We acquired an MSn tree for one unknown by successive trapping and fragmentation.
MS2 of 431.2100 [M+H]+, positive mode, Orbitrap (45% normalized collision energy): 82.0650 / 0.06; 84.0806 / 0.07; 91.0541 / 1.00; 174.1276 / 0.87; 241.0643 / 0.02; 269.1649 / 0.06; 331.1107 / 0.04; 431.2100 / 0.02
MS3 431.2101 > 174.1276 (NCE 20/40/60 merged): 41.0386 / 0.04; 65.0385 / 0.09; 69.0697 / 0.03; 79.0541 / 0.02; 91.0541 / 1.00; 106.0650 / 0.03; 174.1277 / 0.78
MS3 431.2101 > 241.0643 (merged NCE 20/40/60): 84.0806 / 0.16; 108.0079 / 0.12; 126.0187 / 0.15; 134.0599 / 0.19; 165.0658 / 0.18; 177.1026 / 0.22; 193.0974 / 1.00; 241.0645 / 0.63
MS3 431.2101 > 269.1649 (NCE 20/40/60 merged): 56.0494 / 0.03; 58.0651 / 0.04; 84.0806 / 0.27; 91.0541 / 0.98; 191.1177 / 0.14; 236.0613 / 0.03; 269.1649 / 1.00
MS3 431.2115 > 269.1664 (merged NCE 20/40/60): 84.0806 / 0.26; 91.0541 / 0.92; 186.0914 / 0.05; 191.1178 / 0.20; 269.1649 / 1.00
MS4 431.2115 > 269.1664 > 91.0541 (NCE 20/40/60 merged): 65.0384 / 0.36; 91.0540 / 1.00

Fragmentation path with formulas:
C22H31N4O3S+ -(C10H15N3O3S)-> C12H16N+
C22H31N4O3S+ -(C12H18N2)-> C10H13N2O3S+
State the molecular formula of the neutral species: C22H30N4O3S. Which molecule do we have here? N-(1-BENZYLPIPERIDIN-4-YL)-2-ETHYL-1-OXO-1H,2H,3H,4H,5H-PYRROLO[1,2-A][1,4]DIAZEPINE-8-SULFONAMIDE. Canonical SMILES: CCN1CCCn2cc(S(=O)(=O)NC3CCN(Cc4ccccc4)CC3)cc2C1=O.
